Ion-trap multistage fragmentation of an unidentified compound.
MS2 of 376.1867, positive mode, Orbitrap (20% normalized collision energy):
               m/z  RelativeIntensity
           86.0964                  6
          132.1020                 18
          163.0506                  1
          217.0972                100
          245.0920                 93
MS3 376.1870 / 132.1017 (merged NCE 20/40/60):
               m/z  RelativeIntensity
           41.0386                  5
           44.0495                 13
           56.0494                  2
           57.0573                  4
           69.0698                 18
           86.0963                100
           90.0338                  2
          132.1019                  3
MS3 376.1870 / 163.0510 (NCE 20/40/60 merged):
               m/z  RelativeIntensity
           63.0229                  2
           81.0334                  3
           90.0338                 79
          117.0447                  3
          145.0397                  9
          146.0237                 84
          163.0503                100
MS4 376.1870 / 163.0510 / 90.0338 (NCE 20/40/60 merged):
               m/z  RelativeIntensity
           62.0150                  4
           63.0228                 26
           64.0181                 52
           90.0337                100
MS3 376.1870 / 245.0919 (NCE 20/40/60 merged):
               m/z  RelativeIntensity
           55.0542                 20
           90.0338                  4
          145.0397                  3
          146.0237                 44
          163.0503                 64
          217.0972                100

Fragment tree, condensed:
C19H26N3O5+, minus C13H12N2O3 gives C6H14NO2+
C19H26N3O5+, minus C11H19NO3 gives C8H7N2O2+
C19H26N3O5+, minus C6H13NO2 gives C13H13N2O3+
Adduct	[M+H]+
Formula	C19H25N3O5
Class	Organic acids and derivatives / Carboxylic acids and derivatives
Smiles	CC(C)C(C(=O)NC(C(=O)O)C(C)CC)n1c(=O)[nH]c2ccccc2c1=O
Name	EiM07-17671
